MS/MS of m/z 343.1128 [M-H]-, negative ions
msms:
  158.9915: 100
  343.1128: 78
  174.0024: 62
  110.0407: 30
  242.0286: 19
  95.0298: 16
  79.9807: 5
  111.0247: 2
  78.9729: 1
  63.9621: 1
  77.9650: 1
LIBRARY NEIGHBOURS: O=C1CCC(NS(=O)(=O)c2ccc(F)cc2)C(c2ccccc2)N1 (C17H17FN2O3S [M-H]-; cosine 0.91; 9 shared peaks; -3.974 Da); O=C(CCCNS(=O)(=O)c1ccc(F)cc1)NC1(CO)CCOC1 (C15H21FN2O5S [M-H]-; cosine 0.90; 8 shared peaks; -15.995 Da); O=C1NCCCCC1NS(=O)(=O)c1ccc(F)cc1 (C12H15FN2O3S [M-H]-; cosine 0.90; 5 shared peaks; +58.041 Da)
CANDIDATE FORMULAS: C15H21FN2O4S (-1.5 ppm), C12H19F3N2O6 (+1.6 ppm), C17H22ClFO4 (+2.9 ppm), C16H25O4PS (-3.0 ppm), C12H21N6O2PS (+4.8 ppm); 41 CHNOPSFCl formulas within 5 ppm
FORMULA: C15H21FN2O4S
SMILES: CC1CN(C(=O)CCCNS(=O)(=O)c2ccc(F)cc2)CCO1
INSTRUMENT: Orbitrap ID-X
COLLISION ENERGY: stepped or merged NCE 20/30/60
